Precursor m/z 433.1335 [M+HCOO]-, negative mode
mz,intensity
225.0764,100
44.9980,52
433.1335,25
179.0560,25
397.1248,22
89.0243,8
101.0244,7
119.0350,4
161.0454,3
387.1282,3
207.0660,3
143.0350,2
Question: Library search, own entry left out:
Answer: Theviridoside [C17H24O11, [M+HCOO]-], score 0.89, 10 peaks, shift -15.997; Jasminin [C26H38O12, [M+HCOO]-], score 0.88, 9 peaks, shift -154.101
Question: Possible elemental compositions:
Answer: C12H26FN4O5PS (+1.9 ppm), C15H23F3O8 (+2.0 ppm), C17H24O10 (-4.3 ppm), C20H27Cl2FO2 (-4.9 ppm); 67 CHNOPSFCl formulas within 5 ppm
Question: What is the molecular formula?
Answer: C17H24O10
Question: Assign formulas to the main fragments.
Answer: 387.1282 C17H23O10-; 225.0764 C11H13O5-; 179.0560 C6H11O6-; 161.0454 C6H9O5-; 119.0350 C4H7O4-; 101.0244 C4H5O3-; 89.0243 C3H5O3-; 44.9980 CHO2-
Question: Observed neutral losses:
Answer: CH2O2 (formic acid from the adduct) to 387.1282
Question: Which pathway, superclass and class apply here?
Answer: Terpenoids / Monoterpenoids / Iridoids monoterpenoids
Question: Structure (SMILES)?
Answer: COC(=O)C1=COC(OC2OC(CO)C(O)C(O)C2O)C2C(C)CC(=O)C12
Question: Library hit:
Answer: Verbenalin
Question: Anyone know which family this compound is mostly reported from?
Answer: Verbenaceae
Question: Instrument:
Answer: Orbitrap ID-X
Question: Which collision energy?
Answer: NCE 15
